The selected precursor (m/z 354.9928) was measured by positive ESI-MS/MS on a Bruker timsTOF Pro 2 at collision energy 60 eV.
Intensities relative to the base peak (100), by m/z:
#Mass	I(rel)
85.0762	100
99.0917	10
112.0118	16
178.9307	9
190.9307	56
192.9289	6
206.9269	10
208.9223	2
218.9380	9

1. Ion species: [M+H]+
2. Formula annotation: C11H13BrF2N2O2S
3. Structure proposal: Brc1cc(S(=O)(=O)N2CCNCC2C)c(F)cc1F
